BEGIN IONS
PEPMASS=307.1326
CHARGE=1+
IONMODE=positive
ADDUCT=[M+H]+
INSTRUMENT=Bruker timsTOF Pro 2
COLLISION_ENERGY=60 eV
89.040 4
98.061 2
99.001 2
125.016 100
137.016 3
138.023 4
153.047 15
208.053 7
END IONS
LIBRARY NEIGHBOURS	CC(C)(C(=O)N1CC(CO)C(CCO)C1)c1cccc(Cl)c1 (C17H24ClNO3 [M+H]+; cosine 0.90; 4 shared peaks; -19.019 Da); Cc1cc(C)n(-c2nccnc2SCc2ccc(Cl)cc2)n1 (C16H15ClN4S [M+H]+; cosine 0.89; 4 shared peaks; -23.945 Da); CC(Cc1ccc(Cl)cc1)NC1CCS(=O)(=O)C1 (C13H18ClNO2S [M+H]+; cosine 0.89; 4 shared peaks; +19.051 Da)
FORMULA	C15H19ClN4O
FRAGMENTS	208.053 C11H11ClNO+, 153.047 C9H10Cl+, 138.023 C8H7Cl+, 137.016 C8H6Cl+, 125.016 C7H6Cl+
DIAGNOSTIC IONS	125.016 = chlorobenzyl
GROUPS	amide; benzene ring; aryl chloride
SMILES	Cc1nncn1CCNC(=O)C(C)(C)c1cccc(Cl)c1
